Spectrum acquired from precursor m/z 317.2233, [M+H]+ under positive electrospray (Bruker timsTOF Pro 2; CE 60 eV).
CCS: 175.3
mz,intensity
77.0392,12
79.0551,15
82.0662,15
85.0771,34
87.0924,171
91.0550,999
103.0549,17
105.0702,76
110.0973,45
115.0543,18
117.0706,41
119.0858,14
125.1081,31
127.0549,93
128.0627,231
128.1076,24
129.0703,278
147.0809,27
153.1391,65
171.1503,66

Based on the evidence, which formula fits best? C19H28N2O2. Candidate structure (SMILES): O=C(CCCc1ccccc1)N1CCN(C2CCCC2O)CC1.
